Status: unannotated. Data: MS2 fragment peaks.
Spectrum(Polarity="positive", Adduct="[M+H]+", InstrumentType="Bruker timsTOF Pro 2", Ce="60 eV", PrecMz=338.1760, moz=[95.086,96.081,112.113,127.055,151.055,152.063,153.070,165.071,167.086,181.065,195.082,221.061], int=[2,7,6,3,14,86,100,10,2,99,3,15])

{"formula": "C21H23NO3", "smiles": "o1c(CC(=O)N2CCC(O)(CC)CC2)cc2c1ccc1ccccc12"}
